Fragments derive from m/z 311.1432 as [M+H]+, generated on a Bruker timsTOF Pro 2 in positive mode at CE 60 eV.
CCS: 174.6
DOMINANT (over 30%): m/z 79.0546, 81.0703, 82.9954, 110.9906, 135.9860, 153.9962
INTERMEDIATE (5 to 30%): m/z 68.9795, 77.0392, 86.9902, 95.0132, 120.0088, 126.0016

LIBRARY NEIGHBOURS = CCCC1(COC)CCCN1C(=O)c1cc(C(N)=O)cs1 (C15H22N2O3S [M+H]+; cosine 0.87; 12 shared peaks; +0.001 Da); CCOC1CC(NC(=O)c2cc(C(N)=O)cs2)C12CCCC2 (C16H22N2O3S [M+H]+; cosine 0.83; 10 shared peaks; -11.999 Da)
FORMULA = C15H22N2O3S
FRAGMENTS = 153.9962 C6H4NO2S+, 110.9906 C5H3OS+, 79.0546 C6H7+
SMILES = CCOC1CC(N(C)C(=O)c2cc(C(N)=O)cs2)C1(C)C
